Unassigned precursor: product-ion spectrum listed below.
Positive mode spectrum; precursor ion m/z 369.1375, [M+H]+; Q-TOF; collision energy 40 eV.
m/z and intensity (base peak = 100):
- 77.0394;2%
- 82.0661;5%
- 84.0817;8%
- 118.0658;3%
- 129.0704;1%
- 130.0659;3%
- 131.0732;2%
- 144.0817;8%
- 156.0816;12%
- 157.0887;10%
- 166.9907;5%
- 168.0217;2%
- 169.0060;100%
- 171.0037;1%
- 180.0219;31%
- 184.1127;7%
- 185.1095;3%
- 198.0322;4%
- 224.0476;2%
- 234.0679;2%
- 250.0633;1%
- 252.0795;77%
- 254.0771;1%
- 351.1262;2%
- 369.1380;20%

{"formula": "C21H21ClN2O2", "smiles": "O=C(O)c1cccc(Cl)c1CN1CCC(c2c[nH]c3ccccc23)CC1", "name": "3-chloro-2-{[4-(1H-indol-3-yl)piperidin-1-yl]methyl}benzoic acid"}
